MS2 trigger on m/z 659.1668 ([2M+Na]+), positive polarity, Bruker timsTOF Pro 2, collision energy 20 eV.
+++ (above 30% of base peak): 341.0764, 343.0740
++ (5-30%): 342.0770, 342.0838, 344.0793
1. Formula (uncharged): C15H15ClN4O2
